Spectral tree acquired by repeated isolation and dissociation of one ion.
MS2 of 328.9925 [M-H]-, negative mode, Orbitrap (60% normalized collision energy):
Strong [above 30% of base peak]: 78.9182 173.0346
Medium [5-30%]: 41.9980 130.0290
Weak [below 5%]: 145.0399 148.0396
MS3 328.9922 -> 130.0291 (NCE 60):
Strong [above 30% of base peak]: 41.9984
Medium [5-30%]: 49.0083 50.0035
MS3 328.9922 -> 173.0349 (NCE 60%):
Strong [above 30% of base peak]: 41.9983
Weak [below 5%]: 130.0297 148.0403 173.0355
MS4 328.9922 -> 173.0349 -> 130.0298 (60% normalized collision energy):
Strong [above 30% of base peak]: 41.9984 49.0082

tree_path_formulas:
C15H10BrN2O2- -(C7H6BrNO)-> C8H4NO-
C15H10BrN2O2- -(C6H5Br)-> C9H5N2O2- -(CHNO)-> C8H4NO-
Top-ranked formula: C15H11BrN2O2. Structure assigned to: 4-bromo-N-(2-oxoindolin-5-yl)benzamide. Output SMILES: c12cc(NC(=O)c3ccc(Br)cc3)ccc1NC(=O)C2.
